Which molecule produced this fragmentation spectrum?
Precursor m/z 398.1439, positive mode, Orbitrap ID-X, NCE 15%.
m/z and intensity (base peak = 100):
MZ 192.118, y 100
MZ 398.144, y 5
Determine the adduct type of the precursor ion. [M+H]+
Formula, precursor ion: C20H21FN5OS+
Fragment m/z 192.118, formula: C12H15FN+
Which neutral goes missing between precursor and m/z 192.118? C8H6N4OS
Anyone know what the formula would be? C20H20FN5OS
Best-matching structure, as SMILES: Cn1c(=O)c2sccc2n2c(CN3CCC(Cc4ccc(F)cc4)C3)nnc12
